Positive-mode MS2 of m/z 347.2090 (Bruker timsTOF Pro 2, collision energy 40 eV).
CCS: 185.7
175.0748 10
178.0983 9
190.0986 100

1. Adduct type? [M+H]+
2. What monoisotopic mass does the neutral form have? 346.2005
3. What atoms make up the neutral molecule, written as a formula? C18H26N4O3
4. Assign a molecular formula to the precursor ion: C18H27N4O3+
5. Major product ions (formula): 190.0986 C10H12N3O+, 178.0983 C9H12N3O+
6. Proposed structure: CCC1CC(C(=O)NCc2c(C)nc3c(c2C)c(=O)[nH]n3C)CCO1
